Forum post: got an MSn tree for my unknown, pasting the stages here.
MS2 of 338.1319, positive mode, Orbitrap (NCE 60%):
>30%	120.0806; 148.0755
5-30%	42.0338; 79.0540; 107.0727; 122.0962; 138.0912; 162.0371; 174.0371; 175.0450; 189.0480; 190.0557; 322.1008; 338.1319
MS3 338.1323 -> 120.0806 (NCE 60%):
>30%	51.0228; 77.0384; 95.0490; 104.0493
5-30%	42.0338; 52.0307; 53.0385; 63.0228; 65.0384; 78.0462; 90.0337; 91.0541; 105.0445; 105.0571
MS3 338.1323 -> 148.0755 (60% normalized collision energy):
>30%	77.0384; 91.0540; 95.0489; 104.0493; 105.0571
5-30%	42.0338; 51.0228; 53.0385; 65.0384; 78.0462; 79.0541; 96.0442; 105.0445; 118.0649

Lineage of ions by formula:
C19H20N3OS+ -(C11H10N2OS)-> C8H10N+
C19H20N3OS+ -(C10H10N2S)-> C9H10NO+
Question: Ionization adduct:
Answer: [M+H]+
Question: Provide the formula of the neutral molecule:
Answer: C19H19N3OS
Question: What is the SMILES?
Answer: c1cc(-c2cc(CNC(=O)c3cccc(N(C)C)c3)ccn2)cs1
